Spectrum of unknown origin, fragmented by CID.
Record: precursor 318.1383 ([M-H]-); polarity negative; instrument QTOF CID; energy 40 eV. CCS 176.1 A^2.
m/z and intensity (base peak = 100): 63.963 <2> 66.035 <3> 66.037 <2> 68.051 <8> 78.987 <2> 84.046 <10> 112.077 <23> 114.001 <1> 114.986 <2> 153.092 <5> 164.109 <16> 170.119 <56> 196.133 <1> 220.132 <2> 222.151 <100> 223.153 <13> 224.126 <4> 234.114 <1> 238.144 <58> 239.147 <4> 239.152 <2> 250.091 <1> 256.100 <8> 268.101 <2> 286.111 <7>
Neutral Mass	319.1453
Precursor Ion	C14H24NO5S-
Formula	C14H25NO5S
Rdbe	3
Smiles	N(C(=O)C1CC(C)(C)OC1(C)C)C1CS(=O)(=O)CC1OC
